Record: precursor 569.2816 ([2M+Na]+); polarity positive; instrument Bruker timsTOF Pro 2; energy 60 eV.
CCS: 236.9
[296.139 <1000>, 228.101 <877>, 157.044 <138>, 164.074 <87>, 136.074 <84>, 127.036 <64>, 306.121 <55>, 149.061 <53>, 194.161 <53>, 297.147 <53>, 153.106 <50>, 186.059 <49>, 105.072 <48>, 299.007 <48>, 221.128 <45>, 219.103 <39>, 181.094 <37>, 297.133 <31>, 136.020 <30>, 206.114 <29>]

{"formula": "C15H19N3O2", "fragments": "149.061 C9H9O2+, 105.072 C8H9+", "rdbe": "8", "groups": "amide, benzene ring, pyrazole", "smiles": "CC(C)Oc1ccc(NC(=O)CCn2cccn2)cc1", "name": "N-[4-(propan-2-yloxy)phenyl]-3-(1H-pyrazol-1-yl)propanamide"}
